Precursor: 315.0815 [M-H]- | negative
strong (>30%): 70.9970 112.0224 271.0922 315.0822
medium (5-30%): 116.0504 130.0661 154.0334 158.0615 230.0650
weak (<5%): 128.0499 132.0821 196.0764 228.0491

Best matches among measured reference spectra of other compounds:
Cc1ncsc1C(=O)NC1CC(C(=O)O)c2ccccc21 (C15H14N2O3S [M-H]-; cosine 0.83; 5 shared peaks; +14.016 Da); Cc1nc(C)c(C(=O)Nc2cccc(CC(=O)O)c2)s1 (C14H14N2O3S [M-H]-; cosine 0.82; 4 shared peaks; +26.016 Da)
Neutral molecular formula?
C16H16N2O3S
Assign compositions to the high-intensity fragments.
271.0922 C15H15N2OS-; 230.0650 C13H12NOS-; 154.0334 C7H8NOS-; 116.0504 C8H6N-; 112.0224 C5H6NS-
Which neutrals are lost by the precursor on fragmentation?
CO2 (carbon dioxide) to 271.0922
Which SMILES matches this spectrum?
Cc1nc(C)c(C(=O)N2CC(CC(=O)O)c3ccccc32)s1
Instrument:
Bruker timsTOF Pro 2
Collision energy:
20/40/60 eV combined
Collision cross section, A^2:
180.9
